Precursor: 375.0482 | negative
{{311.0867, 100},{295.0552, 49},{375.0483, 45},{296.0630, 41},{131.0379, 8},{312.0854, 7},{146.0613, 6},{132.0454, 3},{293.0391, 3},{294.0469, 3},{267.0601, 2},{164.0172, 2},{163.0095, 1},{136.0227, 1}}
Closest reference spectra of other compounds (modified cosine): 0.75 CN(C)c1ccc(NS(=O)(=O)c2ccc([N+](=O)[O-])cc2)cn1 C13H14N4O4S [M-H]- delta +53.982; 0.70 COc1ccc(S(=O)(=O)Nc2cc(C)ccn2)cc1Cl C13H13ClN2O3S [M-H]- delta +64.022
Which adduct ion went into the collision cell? [M-H]-
Which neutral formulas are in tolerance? C17H16N2O4S2 (+0.9 ppm), C12H14F2N6O2S2 (-8.8 ppm), C14H12N6O5S (-9.3 ppm); 184 CHNOPSFCl formulas within 10 ppm
Molecular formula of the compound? C17H16N2O4S2
What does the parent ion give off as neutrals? O2S (sulfur dioxide) to 311.0867
Deduced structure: COc1cccc(Cc2nc3sc4c(c3c(=O)[nH]2)CCS(=O)(=O)C4)c1
Instrument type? Bruker timsTOF Pro 2
Energy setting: stepped 20/40/60 eV
Collision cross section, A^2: 189.3
